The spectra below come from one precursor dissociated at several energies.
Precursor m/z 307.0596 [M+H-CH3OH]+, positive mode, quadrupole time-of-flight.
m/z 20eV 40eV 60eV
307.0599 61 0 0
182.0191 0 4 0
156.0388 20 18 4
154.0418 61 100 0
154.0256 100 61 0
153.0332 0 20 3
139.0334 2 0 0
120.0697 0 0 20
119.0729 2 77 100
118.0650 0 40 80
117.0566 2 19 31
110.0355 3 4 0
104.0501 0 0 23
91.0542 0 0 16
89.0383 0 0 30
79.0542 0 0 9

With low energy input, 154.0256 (C5H4N3O3+) is the prominent product ion; with high energy input, 119.0729 (C8H9N+) is.
Dominant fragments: 154.0418 C8H9ClN+; 154.0256 C5H4N3O3+; 119.0729 C8H9N+; 118.0650 C8H8N+; 91.0542 C7H7+; 89.0383 C7H5+. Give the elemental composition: C14H15ClN4O4. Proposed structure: COC(CNC(=O)c1n[nH]c(C)c1[N+](=O)[O-])c1cccc(Cl)c1.
